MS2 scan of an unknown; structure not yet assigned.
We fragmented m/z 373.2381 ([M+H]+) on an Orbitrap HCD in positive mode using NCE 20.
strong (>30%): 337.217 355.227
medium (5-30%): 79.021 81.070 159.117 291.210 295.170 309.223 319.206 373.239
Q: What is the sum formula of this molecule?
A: C23H32O4
Q: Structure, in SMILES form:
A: CC12CCC(O)CC1=CCC1C2CCC2(C)C(C3=CC(=O)OC3)CCC12O
Q: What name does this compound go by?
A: Xysmalogenin
Q: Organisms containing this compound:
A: Periploca sepium, Gomphocarpus sinaicus, Asclepias syriaca and 1 more
